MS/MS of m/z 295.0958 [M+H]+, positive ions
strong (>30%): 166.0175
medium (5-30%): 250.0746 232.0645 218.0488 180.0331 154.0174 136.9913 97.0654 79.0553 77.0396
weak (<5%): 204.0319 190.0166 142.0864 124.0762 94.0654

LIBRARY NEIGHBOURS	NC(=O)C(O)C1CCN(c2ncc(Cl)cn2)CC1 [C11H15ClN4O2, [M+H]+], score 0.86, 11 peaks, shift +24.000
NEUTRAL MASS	294.0884
FORMULA	C13H15ClN4O2
GROUPS	amide; alcohol; nitrile; pyridine; piperidine; aryl chloride
SMILES	C(N)(=O)C(O)C1CCN(c2ncc(C#N)cc2Cl)CC1
NAME	2-[1-(3-chloro-5-cyanopyridin-2-yl)piperidin-4-yl]-2-hydroxyacetamide
INSTRUMENT	Bruker timsTOF Pro 2
COLLISION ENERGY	40 eV
CCS	163.9
